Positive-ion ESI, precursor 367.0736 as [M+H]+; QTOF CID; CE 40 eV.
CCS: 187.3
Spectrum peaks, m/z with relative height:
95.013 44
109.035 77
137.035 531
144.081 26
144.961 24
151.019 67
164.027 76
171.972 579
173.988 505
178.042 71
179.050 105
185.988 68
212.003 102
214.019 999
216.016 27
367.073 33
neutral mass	366.0650
precursor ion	C16H17Cl2N4O2+
fragments	214.019 C10H10Cl2N+, 171.972 C7H4Cl2N+, 137.035 C6H5N2O2+
formula	C16H16Cl2N4O2
rdbe	10
groups	amide, aniline nitrogen, benzene ring, pyrrolidine, aryl chloride
smiles	Cn1nc(C(=O)NC2CCN(c3ccc(Cl)cc3Cl)C2)ccc1=O
